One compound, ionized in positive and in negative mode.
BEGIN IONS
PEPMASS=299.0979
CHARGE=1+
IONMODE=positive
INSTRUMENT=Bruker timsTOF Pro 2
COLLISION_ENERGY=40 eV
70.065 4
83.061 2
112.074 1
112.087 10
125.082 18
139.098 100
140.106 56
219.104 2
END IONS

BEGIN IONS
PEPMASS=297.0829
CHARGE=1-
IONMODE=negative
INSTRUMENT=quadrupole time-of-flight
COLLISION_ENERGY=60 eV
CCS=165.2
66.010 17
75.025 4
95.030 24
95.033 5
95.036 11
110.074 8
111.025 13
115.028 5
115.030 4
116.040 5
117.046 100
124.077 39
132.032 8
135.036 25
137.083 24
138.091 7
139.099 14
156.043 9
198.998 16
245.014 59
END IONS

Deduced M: 298.0906 from 299.0979 as [M+H]+; 298.0902 from 297.0829 as [M-H]-.
State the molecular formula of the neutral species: C12H15FN4O2S
Assigned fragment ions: from the [M+H]+ precursor, 139.098 C6H11N4+, 125.082 C5H9N4+, 112.087 C5H10N3+
Give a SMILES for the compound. CC(C)c1nc(NS(=O)(=O)c2ccccc2F)n(C)n1
